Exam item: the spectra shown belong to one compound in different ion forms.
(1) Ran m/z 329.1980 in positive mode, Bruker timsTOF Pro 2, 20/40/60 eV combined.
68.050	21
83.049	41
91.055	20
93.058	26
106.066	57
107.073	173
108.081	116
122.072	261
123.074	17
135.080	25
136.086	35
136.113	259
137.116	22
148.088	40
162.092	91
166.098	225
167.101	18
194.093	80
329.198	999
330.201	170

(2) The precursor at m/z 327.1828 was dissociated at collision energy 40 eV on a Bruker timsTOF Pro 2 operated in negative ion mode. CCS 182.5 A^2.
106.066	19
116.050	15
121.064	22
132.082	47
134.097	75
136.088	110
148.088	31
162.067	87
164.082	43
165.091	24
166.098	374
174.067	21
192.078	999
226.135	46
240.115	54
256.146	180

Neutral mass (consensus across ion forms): 328.1907 from 329.1980 as [M+H]+; 328.1901 from 327.1828 as [M-H]-
Elemental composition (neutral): C18H24N4O2
Which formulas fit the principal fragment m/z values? from the [M-H]- precursor, 256.146 C15H18N3O-; 192.078 C9H10N3O2-; 166.098 C8H12N3O-; 162.067 C8H8N3O-; 136.088 C7H10N3-
Propose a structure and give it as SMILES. CCN(C(=O)Cc1nnc(C2CCOCC2)[nH]1)c1ccccc1C
